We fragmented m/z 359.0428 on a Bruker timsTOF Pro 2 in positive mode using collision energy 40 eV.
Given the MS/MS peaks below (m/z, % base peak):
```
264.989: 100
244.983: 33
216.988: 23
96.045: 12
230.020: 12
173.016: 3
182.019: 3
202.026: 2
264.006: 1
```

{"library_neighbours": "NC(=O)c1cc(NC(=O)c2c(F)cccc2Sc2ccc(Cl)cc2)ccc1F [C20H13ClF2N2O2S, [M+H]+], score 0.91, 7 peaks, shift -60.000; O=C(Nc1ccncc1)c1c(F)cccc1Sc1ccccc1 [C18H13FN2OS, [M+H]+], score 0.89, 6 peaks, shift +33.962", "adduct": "[M+H]+", "formula": "C18H12ClFN2OS", "fragments": "264.989 C13H7ClFOS+, 244.983 C13H6ClOS+", "smiles": "O=C(Nc1ccncc1)c1c(F)cccc1Sc1ccc(Cl)cc1", "name": "2-[(4-chlorophenyl)sulfanyl]-6-fluoro-N-(pyridin-4-yl)benzamide"}
